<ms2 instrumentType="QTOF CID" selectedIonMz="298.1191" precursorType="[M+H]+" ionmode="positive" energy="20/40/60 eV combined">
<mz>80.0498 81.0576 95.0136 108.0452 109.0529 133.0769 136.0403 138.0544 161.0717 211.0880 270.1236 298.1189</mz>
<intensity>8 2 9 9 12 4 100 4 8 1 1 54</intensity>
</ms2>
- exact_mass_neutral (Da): 297.1113
- Which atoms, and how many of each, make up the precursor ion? C16H16N3O3+
- Give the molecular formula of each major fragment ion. 161.0717 C9H9N2O+; 138.0544 C7H8NO2+; 136.0403 C7H6NO2+; 133.0769 C8H9N2+; 109.0529 C6H7NO+; 108.0452 C6H6NO+; 80.0498 C5H6N+
- m/z 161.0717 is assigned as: C9H9N2O+
- Mass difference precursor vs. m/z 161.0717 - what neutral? C7H7NO2
- What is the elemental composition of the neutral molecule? C16H15N3O3
- double_bond_equivalents: 11
- What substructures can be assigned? amide, lactam, benzene ring, pyridine
- SMILES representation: N1(C)C(=O)CN(C(=O)c2ccc(=O)n(C)c2)c2ccccc21
